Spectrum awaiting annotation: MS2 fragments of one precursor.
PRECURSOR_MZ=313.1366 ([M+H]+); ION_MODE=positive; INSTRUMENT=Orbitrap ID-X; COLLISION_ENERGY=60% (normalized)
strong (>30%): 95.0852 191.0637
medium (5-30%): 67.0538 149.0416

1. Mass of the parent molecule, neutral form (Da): 312.1296
2. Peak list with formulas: 191.0637 C10H11N2S+, 95.0852 C7H11+, 67.0538 C5H7+
3. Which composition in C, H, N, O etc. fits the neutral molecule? C18H20N2OS
4. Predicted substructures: amide; benzene ring; thiazole
5. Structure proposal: Cc1sc(NC(=O)C2CC3CCC2C3)nc1-c1ccccc1
6. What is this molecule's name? N-(5-methyl-4-phenyl-1,3-thiazol-2-yl)bicyclo[2.2.1]heptane-2-carboxamide
